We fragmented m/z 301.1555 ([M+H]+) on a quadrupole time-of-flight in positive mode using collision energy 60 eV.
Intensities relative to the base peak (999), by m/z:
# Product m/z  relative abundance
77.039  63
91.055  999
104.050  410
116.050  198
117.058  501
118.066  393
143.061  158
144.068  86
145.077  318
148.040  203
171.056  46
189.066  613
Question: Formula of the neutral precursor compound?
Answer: C17H20N2O3
Question: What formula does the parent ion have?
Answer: C17H21N2O3+
Question: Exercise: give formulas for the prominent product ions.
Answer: 189.066 C10H9N2O2+, 145.077 C9H9N2+, 91.055 C7H7+
Question: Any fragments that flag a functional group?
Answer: 77.039 = phenyl
Question: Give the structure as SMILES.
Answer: C1(OC)CCC(OC(=O)c2ccc(-n3ccnc3)cc2)CC1
